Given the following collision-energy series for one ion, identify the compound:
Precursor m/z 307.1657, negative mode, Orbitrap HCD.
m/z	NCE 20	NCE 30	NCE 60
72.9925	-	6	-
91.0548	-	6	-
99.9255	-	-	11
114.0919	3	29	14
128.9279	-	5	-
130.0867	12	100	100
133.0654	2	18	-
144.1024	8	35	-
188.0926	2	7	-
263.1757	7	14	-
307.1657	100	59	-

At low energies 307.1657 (C16H23N2O4-) dominates the spectrum; 130.0867 (C6H12NO2-) does so at high energies.
ADDUCT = [M-H]-
FRAGMENTS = 263.1757 C15H23N2O2-; 144.1024 C7H14NO2-; 133.0654 C9H9O-; 130.0867 C6H12NO2-; 114.0919 C6H12NO-
FORMULA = C16H24N2O4
NAME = Bestatin
SMILES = CC(C)CC(NC(=O)C(O)C(N)Cc1ccccc1)C(=O)O
